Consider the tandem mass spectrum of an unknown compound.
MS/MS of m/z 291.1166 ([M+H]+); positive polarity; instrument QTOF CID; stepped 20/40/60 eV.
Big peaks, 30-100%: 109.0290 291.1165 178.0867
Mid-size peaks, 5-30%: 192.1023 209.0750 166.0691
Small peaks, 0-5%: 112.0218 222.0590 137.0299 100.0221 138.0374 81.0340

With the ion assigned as [M+H]+, the free molecule has mass 291.1166 - 1.0073 = 290.1093.
The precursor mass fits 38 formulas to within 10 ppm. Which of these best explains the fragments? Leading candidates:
C7H20ClFN6OS +0.5 ppm, 95%
C15H18N2O2S +1.5 ppm, 100%
C12H19FN2O3S -2.5 ppm, 98%
C12H16F2N2O4 +5.2 ppm, 96%
Assigned: C15H18N2O2S; ppm error +1.5; rings + double bonds 8.
Diagnostic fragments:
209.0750 C10H13N2OS+, loss of C5H6O
192.1023 C11H14NO2+, loss of C4H5NS
178.0867 C10H12NO2+, loss of C5H7NS
166.0691 C9H12NS+, loss of C6H7NO2
109.0290 C6H5O2+, loss of C9H14N2S
Substructure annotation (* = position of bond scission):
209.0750 *C(=O)N1CCCCC1c1nc(C)cs1
192.1023 *C1CCCCN1C(=O)c1occc1C
166.0691 *CCCCC(*)c1nc(C)cs1
109.0290 *C(=O)c1occc1C
Conclusion: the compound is Cc1csc(C2CCCCN2C(=O)c2occc2C)n1, formula C15H18N2O2S.
